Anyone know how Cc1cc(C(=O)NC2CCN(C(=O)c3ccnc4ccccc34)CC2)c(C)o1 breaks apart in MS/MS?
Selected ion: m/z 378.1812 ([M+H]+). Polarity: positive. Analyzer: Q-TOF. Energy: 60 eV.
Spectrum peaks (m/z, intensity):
[81.0336, 3]
[101.0389, 3]
[103.0550, 4]
[123.0447, 25]
[128.0503, 23]
[129.0580, 24]
[130.0659, 100]
[185.0719, 7]
